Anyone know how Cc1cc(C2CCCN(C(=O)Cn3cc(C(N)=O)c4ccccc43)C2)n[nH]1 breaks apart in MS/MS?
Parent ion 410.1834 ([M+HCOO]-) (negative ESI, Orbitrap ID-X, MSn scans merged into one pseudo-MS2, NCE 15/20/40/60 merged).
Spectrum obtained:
strong (>30%): 164.1190 [C9H14N3-] 199.0511 [C11H7N2O2-] 364.1776 [C20H22N5O2-]
medium (5-30%): 44.9978 95.0614 [C5H7N2-] 156.0453 [C10H6NO-] 159.0562 [C9H7N2O-] 171.0561 [C10H7N2O-]
